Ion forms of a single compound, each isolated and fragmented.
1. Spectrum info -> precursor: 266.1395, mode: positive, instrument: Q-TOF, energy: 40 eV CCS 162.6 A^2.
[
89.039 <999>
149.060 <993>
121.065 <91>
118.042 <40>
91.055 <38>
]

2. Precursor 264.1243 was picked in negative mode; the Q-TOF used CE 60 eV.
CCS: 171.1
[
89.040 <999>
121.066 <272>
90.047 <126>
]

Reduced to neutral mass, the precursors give 265.1322 from 266.1395 as [M+H]+; 265.1316 from 264.1243 as [M-H]-.
1. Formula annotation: C14H19NO4
2. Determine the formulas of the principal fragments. from the [M-H]- precursor, 121.066 C8H9O-; 90.047 C7H6-; 89.040 C7H5-
3. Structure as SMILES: CCN(CCC(=O)O)C(=O)c1ccc(COC)cc1
